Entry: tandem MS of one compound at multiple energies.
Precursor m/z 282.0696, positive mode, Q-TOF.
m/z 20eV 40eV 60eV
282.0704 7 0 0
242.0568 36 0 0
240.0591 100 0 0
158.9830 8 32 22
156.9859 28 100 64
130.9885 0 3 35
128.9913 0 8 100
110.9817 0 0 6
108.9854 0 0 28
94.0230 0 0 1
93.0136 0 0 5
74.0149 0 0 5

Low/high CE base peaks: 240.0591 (C12H12ClFNO+) / 128.9913 (C6H3ClF+).
Which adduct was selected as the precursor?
[M+H-CH3OH]+
Molecular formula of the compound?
C15H17ClFNO3
Structure, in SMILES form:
COC(=O)CC1CCCCN1C(=O)c1cc(Cl)ccc1F
Chemical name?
methyl 2-[1-(5-chloro-2-fluorobenzoyl)piperidin-2-yl]acetate
